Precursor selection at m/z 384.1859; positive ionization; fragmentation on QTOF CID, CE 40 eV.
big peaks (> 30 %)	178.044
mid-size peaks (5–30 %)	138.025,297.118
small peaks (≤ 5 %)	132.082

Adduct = [M+H]+
Neutral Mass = 383.1780
Precursor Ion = C20H26N5OS+
Neutral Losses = C4H9NO (morpholine) to 297.118
Formula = C20H25N5OS
Groups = tertiary amine, aniline nitrogen, benzene ring, morpholine, pyrazole, thiazole
Smiles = Cn1cc(-c2csc(CNc3ccc(CCN4CCOCC4)cc3)n2)cn1
Name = N-{[4-(1-methyl-1H-pyrazol-4-yl)-1,3-thiazol-2-yl]methyl}-4-[2-(morpholin-4-yl)ethyl]aniline
